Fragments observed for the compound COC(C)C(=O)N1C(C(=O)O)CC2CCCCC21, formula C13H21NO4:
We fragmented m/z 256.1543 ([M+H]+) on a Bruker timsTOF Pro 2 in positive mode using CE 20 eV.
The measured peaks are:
s (> 30 %)	124.1125 [C8H14N+] / 170.1183 [C9H16NO2+] / 210.1494 [C12H20NO2+] / 256.1552 [C13H22NO4+]
m (5–30 %)	196.1338 [C11H18NO2+]
w (≤ 5 %)	74.0243 [C2H4NO2+] / 104.0705 [C4H10NO2+] / 178.1239 [C11H16NO+] / 182.1545 [C11H20NO+] / 224.1278 [C12H18NO3+]
Collision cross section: 154.3
